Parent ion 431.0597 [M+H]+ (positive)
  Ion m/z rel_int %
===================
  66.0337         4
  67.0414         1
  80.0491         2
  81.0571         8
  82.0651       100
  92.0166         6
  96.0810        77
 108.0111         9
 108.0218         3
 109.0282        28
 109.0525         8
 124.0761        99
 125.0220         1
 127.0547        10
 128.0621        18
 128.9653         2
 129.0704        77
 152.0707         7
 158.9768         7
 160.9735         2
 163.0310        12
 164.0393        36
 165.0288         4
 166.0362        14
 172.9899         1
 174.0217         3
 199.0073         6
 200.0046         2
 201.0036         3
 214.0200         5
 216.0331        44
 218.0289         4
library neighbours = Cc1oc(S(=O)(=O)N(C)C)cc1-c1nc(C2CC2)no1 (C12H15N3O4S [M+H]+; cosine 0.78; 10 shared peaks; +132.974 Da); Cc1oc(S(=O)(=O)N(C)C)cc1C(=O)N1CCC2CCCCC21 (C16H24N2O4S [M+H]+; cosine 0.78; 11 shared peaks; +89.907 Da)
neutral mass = 430.0521
formula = C18H20Cl2N2O4S
precursor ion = C18H21Cl2N2O4S+
smiles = Cc1oc(S(=O)(=O)N(C)C)cc1C(=O)N1CCc2c(Cl)cc(Cl)cc2C1C
instrument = Bruker timsTOF Pro 2
collision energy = 60 eV
ccs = 205.6
